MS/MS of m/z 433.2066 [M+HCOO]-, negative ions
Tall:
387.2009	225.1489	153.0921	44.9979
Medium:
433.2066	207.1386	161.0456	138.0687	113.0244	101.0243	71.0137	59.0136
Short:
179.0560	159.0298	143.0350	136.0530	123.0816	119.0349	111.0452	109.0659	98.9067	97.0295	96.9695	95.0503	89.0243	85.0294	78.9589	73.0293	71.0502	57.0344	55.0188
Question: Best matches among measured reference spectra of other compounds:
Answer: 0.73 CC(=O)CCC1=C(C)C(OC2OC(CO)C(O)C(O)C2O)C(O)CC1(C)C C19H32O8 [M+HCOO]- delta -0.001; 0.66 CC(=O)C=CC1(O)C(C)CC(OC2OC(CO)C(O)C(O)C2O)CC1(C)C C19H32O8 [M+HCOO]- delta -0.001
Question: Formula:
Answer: C19H32O8
Question: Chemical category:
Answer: Fatty Acyls / Fatty acyl glycosides
Question: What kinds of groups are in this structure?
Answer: ketone; alcohol; glycoside
Question: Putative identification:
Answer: Dihydroroseoside
Question: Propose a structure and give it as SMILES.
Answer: OC1(C=CC(C)OC2OC(CO)C(O)C(O)C2O)C(C)CC(=O)CC1(C)C
Question: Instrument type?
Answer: Orbitrap ID-X, MSn scans merged into one pseudo-MS2
Question: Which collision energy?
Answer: NCE 20/30/40/60 merged
